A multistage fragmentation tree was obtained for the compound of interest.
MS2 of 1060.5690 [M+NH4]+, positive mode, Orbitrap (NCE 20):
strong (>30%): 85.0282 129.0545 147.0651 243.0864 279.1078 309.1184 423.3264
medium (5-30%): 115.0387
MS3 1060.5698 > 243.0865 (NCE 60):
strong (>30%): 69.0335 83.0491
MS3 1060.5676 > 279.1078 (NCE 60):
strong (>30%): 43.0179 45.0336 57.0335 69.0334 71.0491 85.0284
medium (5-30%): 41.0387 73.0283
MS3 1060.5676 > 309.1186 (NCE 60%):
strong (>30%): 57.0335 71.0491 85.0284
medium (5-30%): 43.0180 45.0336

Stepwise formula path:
C52H86NO21+ -(C40H65NO12)-> C12H21O9+
What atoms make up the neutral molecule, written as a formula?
C52H82O21
Structural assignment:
C=C1CCC2(C(=O)OC3OC(CO)C(O)C(O)C3O)CCC3(C)C(=CCC4C5(C)CCC(OC6OC(CO)C(OC7OC(C)C(O)C(O)C7O)C(OC7OCC(O)C(O)C7O)C6O)C(C)(C)C5CCC43C)C2C1
In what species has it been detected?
Euptelea polyandra
